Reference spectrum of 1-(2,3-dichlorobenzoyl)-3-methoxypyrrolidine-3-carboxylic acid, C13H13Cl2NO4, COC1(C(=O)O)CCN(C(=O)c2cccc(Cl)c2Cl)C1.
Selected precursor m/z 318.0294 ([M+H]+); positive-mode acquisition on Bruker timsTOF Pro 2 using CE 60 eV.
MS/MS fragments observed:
- 74.015 ... 7 C6H2+
- 108.984 ... 60 C6H2Cl+
- 144.961 ... 100 C6H3Cl2+
- 172.960 ... 39
- 173.959 ... 2
- 176.950 ... 2
